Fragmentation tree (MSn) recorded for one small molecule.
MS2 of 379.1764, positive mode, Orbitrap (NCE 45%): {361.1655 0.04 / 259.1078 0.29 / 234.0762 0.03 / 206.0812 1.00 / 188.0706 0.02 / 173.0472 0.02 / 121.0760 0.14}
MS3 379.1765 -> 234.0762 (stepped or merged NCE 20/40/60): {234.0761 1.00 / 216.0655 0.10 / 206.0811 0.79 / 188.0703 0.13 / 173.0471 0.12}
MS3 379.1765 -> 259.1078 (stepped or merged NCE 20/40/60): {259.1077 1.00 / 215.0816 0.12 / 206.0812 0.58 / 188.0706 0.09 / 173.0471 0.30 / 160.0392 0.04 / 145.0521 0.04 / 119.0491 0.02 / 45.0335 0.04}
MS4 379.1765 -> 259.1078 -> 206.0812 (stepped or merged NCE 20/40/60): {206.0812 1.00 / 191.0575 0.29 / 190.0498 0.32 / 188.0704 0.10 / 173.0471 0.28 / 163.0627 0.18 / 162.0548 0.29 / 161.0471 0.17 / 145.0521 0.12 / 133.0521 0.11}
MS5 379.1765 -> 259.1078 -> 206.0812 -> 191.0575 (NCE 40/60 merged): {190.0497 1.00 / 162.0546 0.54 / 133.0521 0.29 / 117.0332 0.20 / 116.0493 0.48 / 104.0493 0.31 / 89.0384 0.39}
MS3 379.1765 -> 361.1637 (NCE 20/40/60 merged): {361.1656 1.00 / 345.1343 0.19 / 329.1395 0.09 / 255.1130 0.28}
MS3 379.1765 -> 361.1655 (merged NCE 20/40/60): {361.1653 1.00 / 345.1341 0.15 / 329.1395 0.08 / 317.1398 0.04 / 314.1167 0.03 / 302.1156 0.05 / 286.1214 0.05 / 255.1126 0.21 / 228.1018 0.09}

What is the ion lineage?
C21H23N4O3+ -(C7H8N2)-> C14H15N2O3+ -(C3H3N)-> C11H12NO3+ -(CH3)-> C10H9NO3+
C21H23N4O3+ -(H2O)-> C21H21N4O2+
C21H23N4O3+ -(H2O)-> C21H21N4O2+
{"adduct": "[M+H]+", "formula": "C21H22N4O3", "smiles": "COc1ccc2nc(C(=O)N3CCN(c4ccccn4)CC3)cc(OC)c2c1"}
